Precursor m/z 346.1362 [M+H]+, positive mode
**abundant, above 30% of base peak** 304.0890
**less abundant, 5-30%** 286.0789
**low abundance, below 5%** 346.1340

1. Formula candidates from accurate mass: C18H17F2N3O2 (+0.1 ppm), C13H29ClNO3PS (-1.5 ppm), C14H26Cl2FNO3 (+4.5 ppm), C16H22F2NO3P (-4.7 ppm); 35 CHNOPSFCl formulas within 5 ppm
2. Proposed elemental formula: C18H17F2N3O2
3. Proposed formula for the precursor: C18H18F2N3O2+
4. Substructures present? ester, benzene ring, pyrazole, pyrimidine
5. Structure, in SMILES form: c12nc(-c3ccc(C)cc3)cc(C(F)F)n1ncc2C(=O)OC(C)C
6. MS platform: Orbitrap ID-X
7. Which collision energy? 15% (normalized)
